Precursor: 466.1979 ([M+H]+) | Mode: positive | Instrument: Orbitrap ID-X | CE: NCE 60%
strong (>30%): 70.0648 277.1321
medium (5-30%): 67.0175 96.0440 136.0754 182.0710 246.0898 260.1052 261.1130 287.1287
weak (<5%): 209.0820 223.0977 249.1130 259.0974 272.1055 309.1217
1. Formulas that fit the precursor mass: C26H23N7O2 (-1.5 ppm), C15H33F2N5O5S2 (+3.2 ppm), C24H36NO2PS2 (-4.1 ppm), C22H32Cl2F3N3 (-4.1 ppm); 105 CHNOPSFCl formulas within 5 ppm
2. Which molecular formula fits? C26H23N7O2
3. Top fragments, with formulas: 261.1130 C16H13N4+, 70.0648 C4H8N+, 67.0175 C4H3O+
4. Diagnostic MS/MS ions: 70.0648 = pyrrolinium (proline/pyrrolidine immonium)
5. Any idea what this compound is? Acalabrutinib
6. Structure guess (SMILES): CC#CC(=O)N1CCCC1c1nc(-c2ccc(C(=O)Nc3ccccn3)cc2)c2c(N)nccn12
